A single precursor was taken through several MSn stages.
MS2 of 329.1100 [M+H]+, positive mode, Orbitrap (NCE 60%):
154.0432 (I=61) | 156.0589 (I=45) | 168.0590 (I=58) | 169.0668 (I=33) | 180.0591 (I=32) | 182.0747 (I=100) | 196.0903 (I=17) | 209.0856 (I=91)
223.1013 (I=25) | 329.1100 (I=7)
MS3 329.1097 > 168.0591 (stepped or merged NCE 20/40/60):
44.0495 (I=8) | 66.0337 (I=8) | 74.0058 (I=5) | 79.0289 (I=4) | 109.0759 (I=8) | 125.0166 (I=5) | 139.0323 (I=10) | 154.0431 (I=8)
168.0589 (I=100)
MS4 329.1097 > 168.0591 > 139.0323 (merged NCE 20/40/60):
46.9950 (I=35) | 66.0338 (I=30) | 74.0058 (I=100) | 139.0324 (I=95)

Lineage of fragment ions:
C13H21N4O2S2+ -(C6H11NO2S)-> C7H10N3S+ -(CH3N)-> C6H7N2S+
1. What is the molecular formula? C13H20N4O2S2
2. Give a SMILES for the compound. CSc1nc(C)cc(N2CCN(S(=O)(=O)C3CC3)CC2)n1
3. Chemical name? 4-[4-(cyclopropanesulfonyl)piperazin-1-yl]-6-methyl-2-(methylsulfanyl)pyrimidine
